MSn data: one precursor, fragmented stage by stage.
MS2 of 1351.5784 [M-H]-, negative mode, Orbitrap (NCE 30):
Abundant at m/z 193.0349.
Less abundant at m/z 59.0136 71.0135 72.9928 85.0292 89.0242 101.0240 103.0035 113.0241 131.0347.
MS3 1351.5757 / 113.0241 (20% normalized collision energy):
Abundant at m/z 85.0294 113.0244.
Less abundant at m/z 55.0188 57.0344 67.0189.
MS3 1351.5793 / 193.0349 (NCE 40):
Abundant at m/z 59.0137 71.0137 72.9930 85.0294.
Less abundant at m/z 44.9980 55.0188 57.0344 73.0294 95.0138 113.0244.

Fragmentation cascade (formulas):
C62H95O32-, minus C57H90O29 gives C5H5O3-
C62H95O32-, minus C56H86O25 gives C6H9O7-
Assigned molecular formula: C62H96O32
Can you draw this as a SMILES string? CC(=O)OC1C(C)OC(OC(=O)C23CCC4(C)C(=CCC5C6(C)CC(O)C(OC7OC(C(=O)O)C(O)C(O)C7O)C(C)(C(=O)O)C6CCC54C)C2CC(C)(C)CC3O)C(OC2OC(C)C(O)C(OC3OC(CO)C(O)C(O)C3O)C2O)C1OC1OC(CO)C(O)C(O)C1O
